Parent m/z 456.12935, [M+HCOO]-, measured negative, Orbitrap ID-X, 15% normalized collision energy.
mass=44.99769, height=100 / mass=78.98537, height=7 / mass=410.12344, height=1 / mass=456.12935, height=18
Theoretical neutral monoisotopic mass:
411.1327
Which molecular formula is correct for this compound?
C17H24F3NO5S
Annotated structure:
CN(C1c2cc(OCCCC(F)(F)F)ccc2OC(C)(C)C1O)S(C)(=O)=O
